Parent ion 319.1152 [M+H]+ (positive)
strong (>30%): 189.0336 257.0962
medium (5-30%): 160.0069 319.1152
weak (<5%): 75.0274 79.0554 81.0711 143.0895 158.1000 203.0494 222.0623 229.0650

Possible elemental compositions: C13H22N2O3S2 (+2.3 ppm), C18H19FO2S (-3.3 ppm), C12H18N2O8 (+5.1 ppm); 61 CHNOPSFCl formulas within 10 ppm
Formula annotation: C13H22N2O3S2
Major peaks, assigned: 257.0962 C11H17N2O3S+; 189.0336 C6H9N2O3S+; 160.0069 C5H6NO3S+
Q: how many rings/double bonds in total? 4
Annotated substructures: sulfonamide; thioether
Putative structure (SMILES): S(CC)C1CCCCN(S(=O)(=O)c2c(C)noc2C)C1
Instrument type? Bruker timsTOF Pro 2
Energy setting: 20 eV
Collision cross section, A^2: 162.7
